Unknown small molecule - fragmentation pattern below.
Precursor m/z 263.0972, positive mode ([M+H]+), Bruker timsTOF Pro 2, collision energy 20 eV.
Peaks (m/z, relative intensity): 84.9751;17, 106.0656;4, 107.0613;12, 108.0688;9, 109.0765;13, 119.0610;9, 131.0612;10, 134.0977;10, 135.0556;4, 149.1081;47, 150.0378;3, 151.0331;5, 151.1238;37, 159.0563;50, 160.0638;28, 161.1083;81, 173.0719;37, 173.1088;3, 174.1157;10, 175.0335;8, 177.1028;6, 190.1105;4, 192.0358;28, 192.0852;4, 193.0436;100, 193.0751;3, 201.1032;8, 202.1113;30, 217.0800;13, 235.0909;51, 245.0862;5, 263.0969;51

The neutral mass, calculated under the [M+H]+ assumption, is 263.0972 - 1.0073 = 262.0899 Da.
Within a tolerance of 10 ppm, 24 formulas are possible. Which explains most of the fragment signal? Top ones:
C9H15FN4O2S -0.2 ppm, 60%
C12H14N4OS +4.2 ppm, 99%
C11H16ClFN2O2 +5.7 ppm, 59%
C10H16FN2O3P +6.4 ppm, 75%
On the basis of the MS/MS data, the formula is C12H14N4OS (+4.2 ppm; 8 rings and double bonds).
Here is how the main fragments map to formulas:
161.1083 C10H13N2+, loss of C2H2N2OS
160.0638 C9H8N2O+, loss of C3H7N2S
159.0563 C9H7N2O+, loss of C3H8N2S
151.1238 C9H15N2+, loss of C3N2OS
149.1081 C9H13N2+, loss of C3H2N2OS
Which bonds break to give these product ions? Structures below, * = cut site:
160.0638 *CCNc1ccccc1NC(*)=O
159.0563 *CCNc1ccccc1NC(*)=O
151.1238 *Nc1ccccc1NCCC
149.1081 *Nc1ccccc1NCCC
Output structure CCCNc1ccccc1NC(=O)c1csnn1, formula C12H14N4OS.
